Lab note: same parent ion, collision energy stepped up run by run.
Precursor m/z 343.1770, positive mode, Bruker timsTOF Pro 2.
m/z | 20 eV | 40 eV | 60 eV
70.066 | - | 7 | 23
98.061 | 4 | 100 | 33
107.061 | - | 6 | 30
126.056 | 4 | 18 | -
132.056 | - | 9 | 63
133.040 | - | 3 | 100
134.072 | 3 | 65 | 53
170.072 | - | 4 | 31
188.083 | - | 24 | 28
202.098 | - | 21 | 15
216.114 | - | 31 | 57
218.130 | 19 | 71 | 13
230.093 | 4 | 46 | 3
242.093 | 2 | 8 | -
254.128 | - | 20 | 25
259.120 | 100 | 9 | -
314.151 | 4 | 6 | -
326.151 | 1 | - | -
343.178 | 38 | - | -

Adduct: [M+H]+
Formula: C18H22N4O3
Smiles: N(C(=O)C1CCC(=O)NC1)c1ccc(-c2noc(C(C)(C)C)n2)cc1
Name: N-[4-(5-tert-butyl-1,2,4-oxadiazol-3-yl)phenyl]-6-oxopiperidine-3-carboxamide
